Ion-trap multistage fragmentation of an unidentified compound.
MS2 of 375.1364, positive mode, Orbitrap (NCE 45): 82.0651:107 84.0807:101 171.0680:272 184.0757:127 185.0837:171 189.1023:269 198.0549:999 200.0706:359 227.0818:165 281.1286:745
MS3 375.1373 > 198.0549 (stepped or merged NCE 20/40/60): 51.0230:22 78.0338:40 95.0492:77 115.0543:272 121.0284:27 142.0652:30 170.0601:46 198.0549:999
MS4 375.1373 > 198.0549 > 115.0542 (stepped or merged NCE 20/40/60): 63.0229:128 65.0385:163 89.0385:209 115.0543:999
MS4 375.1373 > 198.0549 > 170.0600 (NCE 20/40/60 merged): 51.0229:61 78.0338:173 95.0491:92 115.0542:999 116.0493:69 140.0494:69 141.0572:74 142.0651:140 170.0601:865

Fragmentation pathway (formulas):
C19H23N2O4S+ -(C7H15NO2S)-> C12H8NO2+ -(CO)-> C11H8NO+
How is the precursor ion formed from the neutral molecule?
[M+H]+
Which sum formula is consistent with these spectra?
C19H22N2O4S
Predicted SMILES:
CCS(=O)(=O)C1CCN(C(=O)c2cnccc2Oc2ccccc2)CC1
